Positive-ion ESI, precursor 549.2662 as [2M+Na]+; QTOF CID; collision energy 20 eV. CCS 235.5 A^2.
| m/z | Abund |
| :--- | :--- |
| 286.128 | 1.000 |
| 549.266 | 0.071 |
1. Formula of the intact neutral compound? C12H17N5O2
2. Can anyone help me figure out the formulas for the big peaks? 286.128 C12H17N5NaO2+
